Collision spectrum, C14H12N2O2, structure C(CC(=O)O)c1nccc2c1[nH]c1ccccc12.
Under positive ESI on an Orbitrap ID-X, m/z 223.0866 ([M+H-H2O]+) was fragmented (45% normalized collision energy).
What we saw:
154.0648: 10; 181.0760: 100; 195.0917: 79; 223.0869: 52
